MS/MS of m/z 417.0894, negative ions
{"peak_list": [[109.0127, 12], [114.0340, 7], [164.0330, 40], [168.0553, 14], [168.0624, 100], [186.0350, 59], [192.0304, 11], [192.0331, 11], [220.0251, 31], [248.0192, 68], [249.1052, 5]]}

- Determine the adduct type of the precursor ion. [M-H]-
- Best-fit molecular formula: C21H17F3N2O2S
- Formula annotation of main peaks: 248.0192 C12H7FNO2S-; 168.0624 C9H8F2N-
- In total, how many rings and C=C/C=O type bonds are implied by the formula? 13
- What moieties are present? amide, benzene ring, thiazole, aryl fluoride
- Please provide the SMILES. Cc1sc(=O)n(CC(=O)N2CCCc3c(F)cc(F)cc32)c1-c1ccc(F)cc1
- Instrument: Bruker timsTOF Pro 2
- Collision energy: stepped 20/40/60 eV
- Collision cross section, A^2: 192.1
